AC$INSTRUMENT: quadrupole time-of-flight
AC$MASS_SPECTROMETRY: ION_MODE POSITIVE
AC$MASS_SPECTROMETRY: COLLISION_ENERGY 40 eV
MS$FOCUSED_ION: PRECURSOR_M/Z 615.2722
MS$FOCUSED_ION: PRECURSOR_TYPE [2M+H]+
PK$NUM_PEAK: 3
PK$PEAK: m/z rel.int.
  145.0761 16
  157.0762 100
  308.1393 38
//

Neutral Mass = 307.1321
Formula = C18H17N3O2
Precursor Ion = C36H35N6O4+
Groups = amide; phenol; benzene ring; pyrazole
Smiles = C(C(=O)NCc1ccc(-n2cccn2)cc1)c1ccccc1O
